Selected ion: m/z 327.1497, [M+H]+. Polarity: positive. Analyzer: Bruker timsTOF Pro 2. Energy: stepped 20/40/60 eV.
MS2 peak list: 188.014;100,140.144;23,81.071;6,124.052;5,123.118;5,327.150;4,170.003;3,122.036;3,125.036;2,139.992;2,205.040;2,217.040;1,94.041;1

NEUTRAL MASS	326.1413
FRAGMENTS	170.003 C5H4N3O2S+; 140.144 C9H18N+; 124.052 C5H6N3O+; 123.118 C9H15+; 122.036 C5H4N3O+; 81.071 C6H9+
FORMULA	C14H22N4O3S
RDBE	6
SMILES	Cn1ncc(C(=O)NC2CC2C2CCCCC2)c1S(N)(=O)=O
